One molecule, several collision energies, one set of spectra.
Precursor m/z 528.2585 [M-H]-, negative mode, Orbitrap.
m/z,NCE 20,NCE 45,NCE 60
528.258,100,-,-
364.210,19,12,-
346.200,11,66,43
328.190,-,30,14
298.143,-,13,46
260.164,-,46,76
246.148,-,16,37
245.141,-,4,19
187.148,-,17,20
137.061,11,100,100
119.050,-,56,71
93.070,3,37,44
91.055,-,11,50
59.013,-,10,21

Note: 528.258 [C29H38NO8-] is the top peak at low CE, replaced by 137.061 [C8H9O2-] once the energy is high.
1. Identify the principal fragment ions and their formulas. 298.143 C18H20NO3-; 260.164 C16H22NO2-; 246.148 C15H20NO2-; 187.148 C14H19-; 137.061 C8H9O2-; 119.050 C8H7O-; 93.070 C7H9-; 91.055 C7H7-
2. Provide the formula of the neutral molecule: C29H39NO8
3. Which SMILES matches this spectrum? CC=CC=CC=CC(=O)OC1C(OC)C2=C(C(=O)N(C(CCC(=O)O)C(=O)O)C2)C2(C)CCCC(C)(C)C12
